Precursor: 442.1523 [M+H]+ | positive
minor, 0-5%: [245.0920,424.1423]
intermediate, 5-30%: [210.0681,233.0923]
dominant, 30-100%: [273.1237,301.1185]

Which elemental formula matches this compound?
C23H24ClN3O4
Precursor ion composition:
C23H25ClN3O4+
For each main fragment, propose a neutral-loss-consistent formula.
301.1185 C16H17N2O4+, 273.1237 C15H17N2O3+, 233.0923 C12H13N2O3+, 210.0681 C11H13ClNO+
Can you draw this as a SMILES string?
c1(=O)ccc(-c2ccc(OC)c(OC)c2)nn1CCCC(=O)Nc1cccc(Cl)c1C
Instrument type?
Orbitrap ID-X
Collision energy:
NCE 30
